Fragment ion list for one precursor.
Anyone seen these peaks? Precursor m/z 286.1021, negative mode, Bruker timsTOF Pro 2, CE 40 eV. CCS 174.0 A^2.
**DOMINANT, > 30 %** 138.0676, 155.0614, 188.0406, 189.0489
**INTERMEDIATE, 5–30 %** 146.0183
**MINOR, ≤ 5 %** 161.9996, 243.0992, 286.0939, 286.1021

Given [M-H]-, one obtains M = 286.1021 + 1.0073 = 287.1094 Da.
30 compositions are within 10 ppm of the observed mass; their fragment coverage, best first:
C15H17N3OS +0.5 ppm, 100%
C10H20F2NO4P -1.5 ppm, 100%
C15H14FN3O2 +8.3 ppm, 100%
Candidates C15H17N3OS and C15H14FN3O2 share identical fragment coverage; final call C15H17N3OS (+0.5 ppm, RDBE 9).
Explaining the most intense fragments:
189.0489 C10H9N2S-, loss of C5H7NO
188.0406 C10H8N2S-, loss of C5H8NO
These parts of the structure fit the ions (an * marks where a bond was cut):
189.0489 *Nc1ncc(-c2ccccc2C)s1
188.0406 *Nc1ncc(-c2ccccc2C)s1
Everything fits N-[5-(2-methylphenyl)-1,3-thiazol-2-yl]pyrrolidine-3-carboxamide, C15H17N3OS, SMILES N(C(=O)C1CCNC1)c1ncc(-c2ccccc2C)s1.
